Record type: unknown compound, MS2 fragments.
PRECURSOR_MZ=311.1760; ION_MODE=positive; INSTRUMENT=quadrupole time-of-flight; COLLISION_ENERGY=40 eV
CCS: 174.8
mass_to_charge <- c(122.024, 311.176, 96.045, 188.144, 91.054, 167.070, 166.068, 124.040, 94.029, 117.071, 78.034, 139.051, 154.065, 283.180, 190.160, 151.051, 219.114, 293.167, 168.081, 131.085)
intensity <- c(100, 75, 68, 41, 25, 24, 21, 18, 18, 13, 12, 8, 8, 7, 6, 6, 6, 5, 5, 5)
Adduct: [M+H]+
Formula: C19H22N2O2
Smiles: O=C(c1cc[nH]c(=O)c1)N1CCC(CCc2ccccc2)CC1
